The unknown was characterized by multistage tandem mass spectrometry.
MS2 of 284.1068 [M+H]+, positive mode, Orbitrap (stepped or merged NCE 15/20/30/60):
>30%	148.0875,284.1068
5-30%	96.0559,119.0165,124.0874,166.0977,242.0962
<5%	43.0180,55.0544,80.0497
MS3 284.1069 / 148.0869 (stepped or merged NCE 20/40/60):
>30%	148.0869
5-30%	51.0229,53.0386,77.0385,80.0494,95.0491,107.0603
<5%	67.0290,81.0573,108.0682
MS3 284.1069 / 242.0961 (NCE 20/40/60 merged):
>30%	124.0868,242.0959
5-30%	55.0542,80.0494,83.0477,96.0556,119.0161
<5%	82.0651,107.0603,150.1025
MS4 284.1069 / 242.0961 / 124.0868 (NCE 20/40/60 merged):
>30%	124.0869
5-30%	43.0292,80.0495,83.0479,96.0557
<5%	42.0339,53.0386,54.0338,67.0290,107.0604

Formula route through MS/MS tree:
C12H18N3O3S+, minus C4H8O3S gives C8H10N3+
C12H18N3O3S+, minus C2H2O gives C10H16N3O2S+, minus C4H6O2S gives C6H10N3+
formula	C12H17N3O3S
smiles	CC(=O)Nc1cc(C2CC2)nn1C1CCS(=O)(=O)C1
